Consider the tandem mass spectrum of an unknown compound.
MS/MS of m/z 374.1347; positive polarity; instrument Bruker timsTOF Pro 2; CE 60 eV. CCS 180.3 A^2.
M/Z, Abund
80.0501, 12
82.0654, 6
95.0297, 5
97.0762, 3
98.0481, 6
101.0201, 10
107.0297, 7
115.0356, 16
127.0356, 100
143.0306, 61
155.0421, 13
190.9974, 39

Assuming [M+H]+, what neutral mass results? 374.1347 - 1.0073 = 373.1274 Da.
How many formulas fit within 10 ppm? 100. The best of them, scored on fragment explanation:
C14H15F4N7O 0.0 ppm, 100%
C16H21F2N3O3S +0.7 ppm, 100%
C16H19ClF3N5 -1.8 ppm, 100%
C11H16F5N7O2 -3.1 ppm, 100%
The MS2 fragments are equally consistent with C16H21F2N3O3S and with C14H15F4N7O; C16H21F2N3O3S is the formula (+0.7 ppm, RDBE 7).
Candidate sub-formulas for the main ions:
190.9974 C7H5F2O2S+, loss of C9H17N3O
127.0356 C7H5F2+, loss of C9H17N3O3S
115.0356 C6H5F2+, loss of C10H17N3O3S
98.0481 C4H6N2O+, loss of C12H16F2NO2S
82.0654 C5H8N+, loss of C11H14F2N2O3S
Fragment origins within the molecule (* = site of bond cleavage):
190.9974 *S(=O)(=O)c1cc(C)c(F)cc1F
127.0356 *c1cc(C)c(F)cc1F
115.0356 *c1cc(*)c(F)cc1F
98.0481 *NC(=O)N(*)C(C)C
The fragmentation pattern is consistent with Cc1cc(S(=O)(=O)N2CCC3C(C2)NC(=O)N3C(C)C)c(F)cc1F, formula C16H21F2N3O3S.
